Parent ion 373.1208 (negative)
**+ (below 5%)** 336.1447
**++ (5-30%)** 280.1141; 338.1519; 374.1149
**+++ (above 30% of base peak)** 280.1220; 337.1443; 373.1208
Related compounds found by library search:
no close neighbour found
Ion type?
[M+Cl]-
Formula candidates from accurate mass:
C16H23ClN4O2 (+1.3 ppm), C18H23FO5 (-4.6 ppm), C14H19F5N4 (-4.7 ppm), C13H23FN2O7 (+7.3 ppm); 53 CHNOPSFCl formulas within 10 ppm
What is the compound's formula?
C16H23ClN4O2
What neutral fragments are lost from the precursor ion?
Cl (a chlorine radical) to 338.1519; ClH (hydrogen chloride) to 337.1443
Candidate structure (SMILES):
NCC(=O)NCC(=O)NC1CCN(Cc2ccc(Cl)cc2)CC1
MS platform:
Bruker timsTOF Pro 2
Energy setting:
20/40/60 eV combined
Collision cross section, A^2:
193.4
